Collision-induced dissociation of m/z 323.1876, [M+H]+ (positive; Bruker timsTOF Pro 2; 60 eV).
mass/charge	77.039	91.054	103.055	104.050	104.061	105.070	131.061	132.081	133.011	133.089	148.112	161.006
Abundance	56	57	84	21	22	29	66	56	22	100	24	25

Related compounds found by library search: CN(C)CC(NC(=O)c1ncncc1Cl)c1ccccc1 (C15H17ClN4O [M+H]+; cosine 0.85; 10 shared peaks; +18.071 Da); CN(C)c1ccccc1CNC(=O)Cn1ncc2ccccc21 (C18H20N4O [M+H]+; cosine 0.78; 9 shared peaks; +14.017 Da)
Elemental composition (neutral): C19H22N4O
What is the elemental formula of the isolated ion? C19H23N4O+
Can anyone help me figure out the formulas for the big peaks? 133.089 C9H11N+; 131.061 C8H7N2+; 103.055 C8H7+
Indicative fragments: 91.054 = benzyl/tropylium, 77.039 = phenyl
Identity: N-[2-(dimethylamino)-1-phenylethyl]-2-(1H-indazol-1-yl)acetamide
What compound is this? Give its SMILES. CN(C)CC(NC(=O)Cn1ncc2ccccc21)c1ccccc1
